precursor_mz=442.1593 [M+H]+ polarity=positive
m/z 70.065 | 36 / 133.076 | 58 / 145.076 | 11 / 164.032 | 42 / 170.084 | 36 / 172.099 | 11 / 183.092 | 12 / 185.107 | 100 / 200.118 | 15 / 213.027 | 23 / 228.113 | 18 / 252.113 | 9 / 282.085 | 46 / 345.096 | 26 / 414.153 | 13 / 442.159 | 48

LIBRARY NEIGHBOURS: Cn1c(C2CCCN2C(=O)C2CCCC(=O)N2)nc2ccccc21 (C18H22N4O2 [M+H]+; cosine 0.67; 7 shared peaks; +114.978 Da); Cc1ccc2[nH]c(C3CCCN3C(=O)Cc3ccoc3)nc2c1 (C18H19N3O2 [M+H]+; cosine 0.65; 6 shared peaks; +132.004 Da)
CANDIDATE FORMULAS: C21H18F3N7O (-1.1 ppm), C18H25ClFN7OS (+1.4 ppm), C14H24F5N3O7 (-3.2 ppm); 103 CHNOPSFCl formulas within 5 ppm
FORMULA: C21H18F3N7O
FRAGMENTS: 185.107 C12H13N2+, 133.076 C8H9N2+, 70.065 C4H8N+
SMILES: Cc1ccc2nc(C3CCCN3C(=O)c3cn(-c4ccc(C(F)(F)F)cn4)nn3)[nH]c2c1
INSTRUMENT: Orbitrap ID-X
COLLISION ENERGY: merged NCE 20/30/60
